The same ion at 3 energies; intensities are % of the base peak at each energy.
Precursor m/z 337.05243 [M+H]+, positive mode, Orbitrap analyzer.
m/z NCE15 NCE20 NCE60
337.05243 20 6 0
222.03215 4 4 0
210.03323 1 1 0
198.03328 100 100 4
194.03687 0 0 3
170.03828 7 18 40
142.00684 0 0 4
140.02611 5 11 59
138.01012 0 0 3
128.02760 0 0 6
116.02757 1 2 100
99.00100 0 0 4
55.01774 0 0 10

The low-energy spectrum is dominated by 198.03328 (C7H8N3O2S+), the high-energy spectrum by 116.02757 (C3H6N3S+).
1. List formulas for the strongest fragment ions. 198.03328 C7H8N3O2S+; 170.03828 C6H8N3OS+; 140.02611 C7H7ClN+; 116.02757 C3H6N3S+; 55.01774 C3H3O+
2. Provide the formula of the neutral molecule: C14H13ClN4O2S
3. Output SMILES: Cc1nnc(NC(=O)C2CC(=O)N(c3ccc(Cl)cc3)C2)s1
